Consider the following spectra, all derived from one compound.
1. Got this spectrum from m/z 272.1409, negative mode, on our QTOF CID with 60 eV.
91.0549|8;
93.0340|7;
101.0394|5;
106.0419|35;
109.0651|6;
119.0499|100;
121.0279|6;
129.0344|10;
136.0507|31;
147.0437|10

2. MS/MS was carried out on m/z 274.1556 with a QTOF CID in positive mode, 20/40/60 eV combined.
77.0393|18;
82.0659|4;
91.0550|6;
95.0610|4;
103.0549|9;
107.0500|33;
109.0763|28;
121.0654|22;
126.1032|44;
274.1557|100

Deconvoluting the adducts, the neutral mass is 273.1482 from 272.1409 as [M-H]-; 273.1483 from 274.1556 as [M+H]+.
Q: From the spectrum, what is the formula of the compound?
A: C15H19N3O2
Q: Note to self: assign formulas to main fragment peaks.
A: from the [M-H]- precursor, 147.0437 C9H7O2-, 136.0507 C6H6N3O-, 129.0344 C9H5O-, 119.0499 C8H7O-, 106.0419 C5H4N3-
Q: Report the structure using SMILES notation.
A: CCc1c(NC(=O)CCc2cccc(O)c2)cnn1C
Q: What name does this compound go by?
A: N-(5-ethyl-1-methyl-1H-pyrazol-4-yl)-3-(3-hydroxyphenyl)propanamide
